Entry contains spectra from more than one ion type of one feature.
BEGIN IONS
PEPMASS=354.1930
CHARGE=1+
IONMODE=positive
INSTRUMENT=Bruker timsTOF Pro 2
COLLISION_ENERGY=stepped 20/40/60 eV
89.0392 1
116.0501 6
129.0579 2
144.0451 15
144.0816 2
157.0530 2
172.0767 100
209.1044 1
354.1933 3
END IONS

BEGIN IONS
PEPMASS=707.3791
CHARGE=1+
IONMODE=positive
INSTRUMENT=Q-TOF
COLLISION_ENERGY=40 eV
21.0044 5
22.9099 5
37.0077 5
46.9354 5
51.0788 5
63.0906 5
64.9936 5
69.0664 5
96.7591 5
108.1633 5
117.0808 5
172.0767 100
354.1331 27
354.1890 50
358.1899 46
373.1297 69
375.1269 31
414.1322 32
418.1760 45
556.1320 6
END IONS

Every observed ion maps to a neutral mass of 353.1857 from 354.1930 as [M+H]+, 353.1859 from 707.3791 as [2M+H]+.
Formula: C19H23N5O2
Fragments: from the [M+H]+ precursor, 172.0767 C11H10NO+, 144.0451 C9H6NO+, 116.0501 C8H6N+
Smiles: CCn1cc(C(=O)N2CC(OC)C(c3cn(C)nn3)C2)c2ccccc21
